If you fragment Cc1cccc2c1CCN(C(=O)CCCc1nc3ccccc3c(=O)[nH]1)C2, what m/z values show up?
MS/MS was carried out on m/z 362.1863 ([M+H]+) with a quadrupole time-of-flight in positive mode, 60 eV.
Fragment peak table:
> 30 % at m/z 187.0873.
5–30 % at m/z 119.0862, 120.0456, 131.0865, 144.0452, 146.0607, 148.1131, 161.0712, 173.0717.
≤ 5 % at m/z 144.0813, 170.0609.
CCS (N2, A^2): 193.4
